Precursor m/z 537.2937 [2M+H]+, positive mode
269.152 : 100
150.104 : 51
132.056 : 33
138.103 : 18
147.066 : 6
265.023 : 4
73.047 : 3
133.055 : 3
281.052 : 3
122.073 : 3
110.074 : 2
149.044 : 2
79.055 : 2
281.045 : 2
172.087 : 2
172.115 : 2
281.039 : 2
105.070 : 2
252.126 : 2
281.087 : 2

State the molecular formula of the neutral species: C14H16N6. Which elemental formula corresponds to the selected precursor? C28H33N12+. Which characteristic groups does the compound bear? nitrile; pyridine. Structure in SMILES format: C(Nc1ccc(C#N)cn1)C1CCc2nnc(C)n2C1. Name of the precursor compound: 6-[({3-methyl-5H,6H,7H,8H-[1,2,4]triazolo[4,3-a]pyridin-6-yl}methyl)amino]pyridine-3-carbonitrile. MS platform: Bruker timsTOF Pro 2. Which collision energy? 60 eV. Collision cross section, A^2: 216.7.
